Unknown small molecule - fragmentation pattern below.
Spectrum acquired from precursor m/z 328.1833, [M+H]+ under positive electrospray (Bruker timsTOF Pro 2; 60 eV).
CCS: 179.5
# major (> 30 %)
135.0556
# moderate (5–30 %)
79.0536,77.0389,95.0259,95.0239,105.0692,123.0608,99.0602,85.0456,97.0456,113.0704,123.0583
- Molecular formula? C16H23F2N3O2
- Tentative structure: COC1(CNC(=O)c2cnn(C3CC3)c2)CCC(C(F)F)CC1
